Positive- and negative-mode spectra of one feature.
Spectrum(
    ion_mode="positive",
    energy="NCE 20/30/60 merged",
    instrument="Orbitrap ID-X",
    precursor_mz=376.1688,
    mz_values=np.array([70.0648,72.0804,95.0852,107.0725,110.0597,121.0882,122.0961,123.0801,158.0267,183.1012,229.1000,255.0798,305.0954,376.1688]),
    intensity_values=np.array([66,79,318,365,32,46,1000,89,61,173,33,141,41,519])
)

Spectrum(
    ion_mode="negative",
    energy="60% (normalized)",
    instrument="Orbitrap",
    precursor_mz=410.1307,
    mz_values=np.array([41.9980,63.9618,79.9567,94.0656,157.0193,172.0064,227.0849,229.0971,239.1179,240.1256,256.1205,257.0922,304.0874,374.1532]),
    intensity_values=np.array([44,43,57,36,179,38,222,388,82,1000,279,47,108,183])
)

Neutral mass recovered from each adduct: 375.1615 from 376.1688 as [M+H]+; 375.1613 from 410.1307 as [M+Cl]-.
formula	C19H25N3O3S
fragments	from the [M+Cl]- precursor, 374.1532 C19H24N3O3S-; 94.0656 C6H8N-; 79.9567 O3S-; 63.9618 O2S-; 41.9980 CNO-
smiles	Cc1cccc(NC(=O)c2[nH]c(C)c(S(=O)(=O)N3CCCC3)c2C)c1C
name	N-(2,3-DIMETHYLPHENYL)-3,5-DIMETHYL-4-(PYRROLIDINE-1-SULFONYL)-1H-PYRROLE-2-CARBOXAMIDE
